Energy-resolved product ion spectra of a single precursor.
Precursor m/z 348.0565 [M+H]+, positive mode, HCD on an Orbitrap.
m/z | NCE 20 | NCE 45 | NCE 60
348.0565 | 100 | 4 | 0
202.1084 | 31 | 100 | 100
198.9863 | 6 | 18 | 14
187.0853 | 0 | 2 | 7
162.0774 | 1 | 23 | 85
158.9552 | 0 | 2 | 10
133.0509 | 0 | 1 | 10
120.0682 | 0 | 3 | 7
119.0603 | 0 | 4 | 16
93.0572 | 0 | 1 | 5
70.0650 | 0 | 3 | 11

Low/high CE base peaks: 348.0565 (C13H15BrN7+) / 202.1084 (C10H12N5+).
Exercise: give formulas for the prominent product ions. 202.1084 C10H12N5+; 198.9863 C7H8BrN2+; 162.0774 C7H8N5+; 119.0603 C7H7N2+; 70.0650 C4H8N+. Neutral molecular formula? C13H14BrN7. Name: 4-bromo-1-[(1-{1-methyl-1H-pyrazolo[3,4-d]pyrimidin-4-yl}azetidin-3-yl)methyl]-1H-pyrazole. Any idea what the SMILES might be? Cn1ncc2c(N3CC(Cn4cc(Br)cn4)C3)ncnc21.
